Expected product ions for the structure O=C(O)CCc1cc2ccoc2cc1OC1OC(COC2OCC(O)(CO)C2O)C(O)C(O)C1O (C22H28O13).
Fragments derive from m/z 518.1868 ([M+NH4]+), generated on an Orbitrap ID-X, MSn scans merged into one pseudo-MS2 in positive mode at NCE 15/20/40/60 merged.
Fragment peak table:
# big peaks (above 30% of base peak)
91.0542 [C7H7+]; 147.0442 [C9H7O2+]; 171.0443 [C11H7O2+]; 189.0549 [C11H9O3+]; 207.0654 [C11H11O4+]
# mid-size peaks (5-30%)
55.0179 [C3H3O+]; 65.0386; 69.0335 [C4H5O+]; 85.0284 [C4H5O2+]; 97.0285 [C5H5O2+]; 115.0390 [C5H7O3+]; 115.0543 [C9H7+]; 119.0492 [C8H7O+]; 133.0496 [C5H9O4+]; 133.0649 [C9H9O+]; 185.0600 [C12H9O2+]; 213.0549 [C13H9O3+]; 231.0655 [C13H11O4+]; 273.0760 [C15H13O5+]; 285.0762 [C16H13O5+]
